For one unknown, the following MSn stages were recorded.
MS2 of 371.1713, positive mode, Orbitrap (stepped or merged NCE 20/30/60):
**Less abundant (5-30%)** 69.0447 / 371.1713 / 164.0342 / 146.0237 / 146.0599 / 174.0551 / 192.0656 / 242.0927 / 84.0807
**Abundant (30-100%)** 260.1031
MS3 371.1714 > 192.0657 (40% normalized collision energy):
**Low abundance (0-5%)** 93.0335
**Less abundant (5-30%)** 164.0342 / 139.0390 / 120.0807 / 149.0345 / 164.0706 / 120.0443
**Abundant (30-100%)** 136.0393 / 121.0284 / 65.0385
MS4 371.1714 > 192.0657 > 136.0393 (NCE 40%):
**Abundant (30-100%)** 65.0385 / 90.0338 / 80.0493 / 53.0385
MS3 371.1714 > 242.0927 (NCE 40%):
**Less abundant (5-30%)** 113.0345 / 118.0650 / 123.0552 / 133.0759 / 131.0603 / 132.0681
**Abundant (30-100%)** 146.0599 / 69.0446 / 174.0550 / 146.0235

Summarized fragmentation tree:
C19H23N4O4+ -(C9H13N3O)-> C10H10NO3+ -(C3H4O)-> C7H6NO2+
C19H23N4O4+ -(C6H11NO2)-> C13H12N3O2+
- PRECURSOR_TYPE: [M+H]+
- What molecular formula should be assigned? C19H22N4O4
- Top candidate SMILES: O=C(CCn1ccnc1)Nc1cccc(C(=O)N2CCCCC2C(=O)O)c1
